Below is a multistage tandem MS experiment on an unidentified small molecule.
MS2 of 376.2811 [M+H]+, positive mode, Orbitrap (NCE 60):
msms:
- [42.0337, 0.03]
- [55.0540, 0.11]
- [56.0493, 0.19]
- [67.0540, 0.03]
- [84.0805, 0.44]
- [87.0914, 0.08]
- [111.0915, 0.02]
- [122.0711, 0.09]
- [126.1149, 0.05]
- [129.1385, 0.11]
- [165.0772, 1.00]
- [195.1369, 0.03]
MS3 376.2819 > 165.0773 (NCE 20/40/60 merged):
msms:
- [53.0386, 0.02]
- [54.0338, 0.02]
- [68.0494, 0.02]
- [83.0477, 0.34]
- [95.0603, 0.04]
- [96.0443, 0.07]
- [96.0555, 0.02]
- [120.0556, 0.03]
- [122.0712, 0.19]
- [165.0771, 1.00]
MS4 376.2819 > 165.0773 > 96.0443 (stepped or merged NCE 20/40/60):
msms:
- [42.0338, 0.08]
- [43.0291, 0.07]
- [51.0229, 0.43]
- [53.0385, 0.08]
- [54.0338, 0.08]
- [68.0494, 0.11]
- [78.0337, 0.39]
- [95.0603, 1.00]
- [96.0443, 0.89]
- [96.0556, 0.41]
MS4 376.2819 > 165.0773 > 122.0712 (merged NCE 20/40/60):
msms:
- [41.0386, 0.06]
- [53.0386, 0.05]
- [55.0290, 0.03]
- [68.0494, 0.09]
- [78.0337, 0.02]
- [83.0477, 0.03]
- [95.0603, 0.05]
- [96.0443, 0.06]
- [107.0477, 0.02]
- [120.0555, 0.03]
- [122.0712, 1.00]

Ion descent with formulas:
C19H34N7O+ -(C12H25N3)-> C7H9N4O+ -(C2H3N3)-> C5H6NO+
C19H34N7O+ -(C12H25N3)-> C7H9N4O+ -(CHNO)-> C6H8N3+
FORMULA	C19H33N7O
SMILES	C(=O)(NC1CCc2ncnn2C1)N1CCC(N2CCN(C(C)C)CC2)CC1
